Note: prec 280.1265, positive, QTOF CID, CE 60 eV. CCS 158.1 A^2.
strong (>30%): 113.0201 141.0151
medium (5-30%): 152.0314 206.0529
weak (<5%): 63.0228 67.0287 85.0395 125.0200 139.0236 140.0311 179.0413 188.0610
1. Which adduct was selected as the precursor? [M+H]+
2. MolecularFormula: C14H15F2N3O
3. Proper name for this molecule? 2,5-difluoro-N-[1-(2-methylpropyl)-1H-imidazol-2-yl]benzamide
4. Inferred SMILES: CC(C)Cn1ccnc1NC(=O)c1cc(F)ccc1F
